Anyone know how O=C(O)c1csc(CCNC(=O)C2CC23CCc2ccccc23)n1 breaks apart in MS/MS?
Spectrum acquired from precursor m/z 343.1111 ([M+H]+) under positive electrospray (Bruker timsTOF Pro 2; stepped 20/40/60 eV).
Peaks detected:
{171.081, 100%} {128.063, 94%} {138.002, 92%} {156.012, 71%} {143.086, 63%} {153.071, 51%} {173.039, 40%} {343.112, 30%} {188.108, 24%} {126.002, 18%} {127.055, 18%} {152.063, 18%}
